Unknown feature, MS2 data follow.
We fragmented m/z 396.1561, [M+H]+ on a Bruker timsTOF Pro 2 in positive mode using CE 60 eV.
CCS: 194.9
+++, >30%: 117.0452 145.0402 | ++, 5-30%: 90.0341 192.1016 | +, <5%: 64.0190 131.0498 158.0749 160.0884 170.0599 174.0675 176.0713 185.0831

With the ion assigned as [M+H]+, the free molecule has mass 396.1561 - 1.0073 = 395.1488.
Got 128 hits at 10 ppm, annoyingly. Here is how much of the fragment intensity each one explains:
C14H21N9O3S 0.0 ppm, 100%
C22H17N7O -1.6 ppm, 100%
C21H21N3O5 +1.8 ppm, 100%
The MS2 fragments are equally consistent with C21H21N3O5 and with C22H17N7O; C21H21N3O5 is the formula (+1.8 ppm, RDBE 13).
The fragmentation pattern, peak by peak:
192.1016 C11H14NO2+, loss of C10H8N2O3
174.0675 C9H8N3O+, loss of C12H14O4
158.0749 C11H10O+, loss of C10H12N3O4
145.0402 C8H5N2O+, loss of C13H17NO4
117.0452 C7H5N2+, loss of C14H17NO5
Proposed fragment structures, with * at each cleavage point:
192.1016 *C1c2cc(OC)c(OC)cc2CCN1*
174.0675 *CN(*)C(=O)c1cccc2cn[nH]c12
145.0402 *C(=O)c1cccc2cn[nH]c12
117.0452 *c1cccc2cn[nH]c12
Thus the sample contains 2-[2-(1H-indazole-7-carbonyl)-6,7-dimethoxy-1,2,3,4-tetrahydroisoquinolin-1-yl]acetic acid (C21H21N3O5), drawn as COc1cc2c(cc1OC)C(CC(=O)O)N(C(=O)c1cccc3cn[nH]c13)CC2.
